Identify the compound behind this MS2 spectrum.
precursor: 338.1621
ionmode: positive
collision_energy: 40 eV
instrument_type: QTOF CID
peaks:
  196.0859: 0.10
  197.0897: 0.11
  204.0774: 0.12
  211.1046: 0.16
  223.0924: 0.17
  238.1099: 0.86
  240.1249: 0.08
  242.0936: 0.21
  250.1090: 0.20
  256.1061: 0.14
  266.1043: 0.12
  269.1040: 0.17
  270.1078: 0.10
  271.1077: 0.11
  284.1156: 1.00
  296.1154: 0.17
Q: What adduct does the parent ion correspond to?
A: [M+H]+
Q: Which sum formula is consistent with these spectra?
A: C18H19N5O2
Q: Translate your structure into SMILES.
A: Cc1nn(C)c2nc(C=Cc3ccnn3CC3CC3)cc(C(=O)O)c12
